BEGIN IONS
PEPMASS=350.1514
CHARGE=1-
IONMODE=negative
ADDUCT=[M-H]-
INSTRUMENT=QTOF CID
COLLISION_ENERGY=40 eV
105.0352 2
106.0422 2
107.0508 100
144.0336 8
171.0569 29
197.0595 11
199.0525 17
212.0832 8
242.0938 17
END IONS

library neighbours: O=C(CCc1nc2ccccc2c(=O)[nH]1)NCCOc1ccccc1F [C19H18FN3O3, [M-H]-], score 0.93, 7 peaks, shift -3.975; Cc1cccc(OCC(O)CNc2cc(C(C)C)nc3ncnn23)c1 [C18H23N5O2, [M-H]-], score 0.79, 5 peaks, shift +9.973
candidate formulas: C20H21N3O3 (+1.1 ppm), C11H24F3N3O6 (-8.7 ppm), C15H19F2N7O (-9.2 ppm), C10H24F3N5O3S (+9.9 ppm); 53 CHNOPSFCl formulas within 10 ppm
formula: C20H21N3O3
rdbe: 12
smiles: Cc1ccc(OCCNC(=O)CCc2nc3ccccc3c(=O)[nH]2)cc1
name: N-[2-(4-methylphenoxy)ethyl]-3-(4-oxo-3,4-dihydroquinazolin-2-yl)propanamide
